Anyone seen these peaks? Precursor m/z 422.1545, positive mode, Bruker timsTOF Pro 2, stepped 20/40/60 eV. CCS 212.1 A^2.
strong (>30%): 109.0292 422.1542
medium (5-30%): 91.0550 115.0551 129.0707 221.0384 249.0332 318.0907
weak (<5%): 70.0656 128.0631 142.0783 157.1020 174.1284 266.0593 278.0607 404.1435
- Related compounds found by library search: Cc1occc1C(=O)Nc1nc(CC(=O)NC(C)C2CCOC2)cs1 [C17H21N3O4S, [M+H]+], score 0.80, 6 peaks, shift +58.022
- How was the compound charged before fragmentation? [M+H]+
- Composition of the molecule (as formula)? C23H23N3O3S
- Precursor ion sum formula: C23H24N3O3S+
- Write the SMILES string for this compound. Cc1occc1C(=O)Nc1nc(CC(=O)N2CCCC2C=Cc2ccccc2)cs1
- Molecule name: 2-methyl-N-(4-{2-oxo-2-[2-(2-phenylethenyl)pyrrolidin-1-yl]ethyl}-1,3-thiazol-2-yl)furan-3-carboxamide
